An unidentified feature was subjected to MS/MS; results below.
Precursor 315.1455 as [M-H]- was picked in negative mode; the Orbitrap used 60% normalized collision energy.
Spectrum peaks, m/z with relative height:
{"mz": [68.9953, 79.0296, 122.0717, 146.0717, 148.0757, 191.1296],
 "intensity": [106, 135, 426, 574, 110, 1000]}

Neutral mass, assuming [M-H]-: 315.1455 + 1.0073 = 316.1528 Da.
Got 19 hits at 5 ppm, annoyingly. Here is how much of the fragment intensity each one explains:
C11H21ClN8O +0.3 ppm, 95%
C10H21N8O2P +0.8 ppm, 95%
C16H20N4O3 -2.4 ppm, 95%
Result: C16H20N4O3 (-2.4 ppm, RDBE 9). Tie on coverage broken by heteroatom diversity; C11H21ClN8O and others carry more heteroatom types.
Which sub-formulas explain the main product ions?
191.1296 C10H15N4-, loss of C6H4O3
146.0717 C8H8N3-, loss of C8H11NO3
Interpreted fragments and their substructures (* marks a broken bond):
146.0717 *c1cnc2c(c1)c(C)nn2C
The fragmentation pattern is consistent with Cc1nn(C)c2ncc(C(=O)N3CCCC(CC(=O)O)C3)cc12, formula C16H20N4O3.
